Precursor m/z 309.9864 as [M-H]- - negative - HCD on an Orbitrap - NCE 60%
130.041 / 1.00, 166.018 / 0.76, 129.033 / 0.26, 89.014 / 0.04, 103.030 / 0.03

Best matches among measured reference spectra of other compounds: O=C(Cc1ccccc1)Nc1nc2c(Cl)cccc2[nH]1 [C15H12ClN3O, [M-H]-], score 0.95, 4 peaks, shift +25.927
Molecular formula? C11H6ClN3O6
What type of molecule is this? Organic acids and derivatives > Carboxylic acids and derivatives > Amino acids, peptides, and analogues
What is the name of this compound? Lodoxamide
Structural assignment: N#Cc1cc(NC(=O)C(=O)O)c(Cl)c(NC(=O)C(=O)O)c1
